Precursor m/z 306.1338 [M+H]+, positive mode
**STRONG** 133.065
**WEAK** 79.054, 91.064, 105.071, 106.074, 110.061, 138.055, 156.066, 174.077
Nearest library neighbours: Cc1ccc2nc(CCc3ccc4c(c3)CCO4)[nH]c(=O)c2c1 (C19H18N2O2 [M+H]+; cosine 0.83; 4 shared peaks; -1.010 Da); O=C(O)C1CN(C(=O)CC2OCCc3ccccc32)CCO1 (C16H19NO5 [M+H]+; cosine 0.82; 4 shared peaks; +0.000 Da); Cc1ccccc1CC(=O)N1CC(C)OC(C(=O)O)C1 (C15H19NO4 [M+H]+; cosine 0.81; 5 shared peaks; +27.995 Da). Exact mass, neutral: 305.1263. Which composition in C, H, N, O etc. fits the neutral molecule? C16H19NO5. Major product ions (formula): 174.077 C7H12NO4+; 156.066 C7H10NO3+; 133.065 C9H9O+. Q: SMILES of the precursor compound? O=C(NC1CCOc2ccccc21)C1=CC(O)C(O)C(O)C1. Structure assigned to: (3R,4S,5R)-N-(3,4-dihydro-2H-1-benzopyran-4-yl)-3,4,5-trihydroxycyclohex-1-ene-1-carboxamide. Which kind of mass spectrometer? Bruker timsTOF Pro 2. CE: 20 eV. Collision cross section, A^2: 252.2.
